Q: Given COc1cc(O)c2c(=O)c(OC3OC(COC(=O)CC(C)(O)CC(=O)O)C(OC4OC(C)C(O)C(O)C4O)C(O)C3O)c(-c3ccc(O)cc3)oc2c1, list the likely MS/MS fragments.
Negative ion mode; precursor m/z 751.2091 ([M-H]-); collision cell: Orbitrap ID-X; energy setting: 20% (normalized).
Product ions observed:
BEGIN PEAKS
298.046 / 0.295 = C16H10O6-
299.054 / 0.433 = C16H11O6-
607.166 / 1.000 = C28H31O15-
649.176 / 0.337 = C30H33O16-
751.213 / 0.181
END PEAKS
